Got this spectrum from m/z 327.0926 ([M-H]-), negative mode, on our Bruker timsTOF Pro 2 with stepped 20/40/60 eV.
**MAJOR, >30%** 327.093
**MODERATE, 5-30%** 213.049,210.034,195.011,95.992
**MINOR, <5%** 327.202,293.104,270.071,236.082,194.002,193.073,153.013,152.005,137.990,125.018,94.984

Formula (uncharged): C16H16N4O2S. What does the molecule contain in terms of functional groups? aniline nitrogen, benzene ring, thiazole, pyrimidine. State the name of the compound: 6-amino-5-(2-benzyl-1,3-thiazol-4-yl)-1,3-dimethyl-1,2,3,4-tetrahydropyrimidine-2,4-dione. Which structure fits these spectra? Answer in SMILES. Cn1c(N)c(-c2csc(Cc3ccccc3)n2)c(=O)n(C)c1=O.
